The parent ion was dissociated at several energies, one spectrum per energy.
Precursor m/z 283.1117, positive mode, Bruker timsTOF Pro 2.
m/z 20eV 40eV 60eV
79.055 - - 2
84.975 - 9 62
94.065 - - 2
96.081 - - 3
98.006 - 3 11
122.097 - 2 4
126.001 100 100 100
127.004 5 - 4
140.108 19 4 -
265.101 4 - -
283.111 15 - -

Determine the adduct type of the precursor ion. [M+H]+
Assign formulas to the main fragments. 140.108 C8H14NO+, 126.001 C5H4NOS+, 98.006 C4H4NS+
What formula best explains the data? C13H18N2O3S
Best-matching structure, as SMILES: Cc1nscc1C(=O)N1CCCCC1CCC(=O)O
